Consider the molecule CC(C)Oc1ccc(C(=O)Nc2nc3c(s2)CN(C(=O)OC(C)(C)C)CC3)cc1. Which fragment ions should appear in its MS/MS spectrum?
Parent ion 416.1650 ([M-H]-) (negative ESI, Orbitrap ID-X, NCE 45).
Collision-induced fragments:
287.0849 100%
316.1117 64%
244.0300 60%
153.0363 38%
150.9967 37%
273.0564 15%
